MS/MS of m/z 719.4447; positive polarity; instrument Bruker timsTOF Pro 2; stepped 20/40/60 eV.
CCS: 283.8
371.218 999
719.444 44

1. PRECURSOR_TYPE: [2M+Na]+
2. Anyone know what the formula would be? C17H28N6O2
